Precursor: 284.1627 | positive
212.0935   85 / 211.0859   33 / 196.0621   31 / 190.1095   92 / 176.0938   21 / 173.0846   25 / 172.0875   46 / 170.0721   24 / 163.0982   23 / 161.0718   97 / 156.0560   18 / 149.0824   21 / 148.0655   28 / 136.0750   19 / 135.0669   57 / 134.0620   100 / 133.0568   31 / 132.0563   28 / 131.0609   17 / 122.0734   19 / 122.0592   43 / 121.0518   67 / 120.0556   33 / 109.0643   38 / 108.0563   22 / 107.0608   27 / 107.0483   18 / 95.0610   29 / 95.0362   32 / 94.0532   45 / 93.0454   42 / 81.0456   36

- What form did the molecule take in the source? [M+H]+
- Empirical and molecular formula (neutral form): C14H17N7
- Fragmentation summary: 190.1095 C9H12N5+; 161.0718 C7H7N5+; 135.0669 C6H7N4+; 121.0518 C5H5N4+; 94.0532 C5H6N2+
- Assigned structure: CCCc1cc(N(C)Cc2ncccn2)n2ncnc2n1
- Which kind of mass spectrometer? Bruker timsTOF Pro 2
- Collision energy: 60 eV
- Collision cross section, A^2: 165.3
